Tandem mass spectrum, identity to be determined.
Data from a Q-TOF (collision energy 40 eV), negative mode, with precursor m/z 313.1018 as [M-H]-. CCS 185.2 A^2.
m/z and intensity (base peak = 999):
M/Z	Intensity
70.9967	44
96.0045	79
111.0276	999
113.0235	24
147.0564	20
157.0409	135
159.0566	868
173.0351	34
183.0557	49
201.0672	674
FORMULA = C17H18N2O2S
GROUPS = amide, lactam, benzene ring, thiophene
SMILES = C1CCc2cc(NC(=O)c3cc(C)c(C)s3)ccc2NC1=O
